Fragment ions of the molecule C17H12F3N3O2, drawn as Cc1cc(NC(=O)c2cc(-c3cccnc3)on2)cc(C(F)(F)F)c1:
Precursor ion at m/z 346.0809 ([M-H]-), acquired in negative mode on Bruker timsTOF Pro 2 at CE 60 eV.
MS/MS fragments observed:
dominant	145.042
intermediate	145.038 103.028 78.035 103.031 111.027
